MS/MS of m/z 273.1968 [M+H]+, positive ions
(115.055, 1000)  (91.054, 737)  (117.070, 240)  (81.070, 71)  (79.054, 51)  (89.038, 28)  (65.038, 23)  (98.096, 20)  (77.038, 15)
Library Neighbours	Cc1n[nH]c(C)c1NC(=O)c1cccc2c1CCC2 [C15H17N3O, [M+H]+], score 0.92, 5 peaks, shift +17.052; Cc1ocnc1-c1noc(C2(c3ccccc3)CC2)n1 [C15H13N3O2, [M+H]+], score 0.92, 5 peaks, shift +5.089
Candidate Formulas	C14H25FN2O2 (-1.8 ppm), C17H24N2O (+2.4 ppm), C16H29ClO (-4.3 ppm), C14H28N2OS (-10.0 ppm); 8 CHNOPSFCl formulas within 10 ppm
Formula	C17H24N2O
Smiles	CC(=O)NC1CCC(NCC2Cc3ccccc32)CC1
Instrument	Bruker timsTOF Pro 2
Collision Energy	60 eV
Ccs	164.9
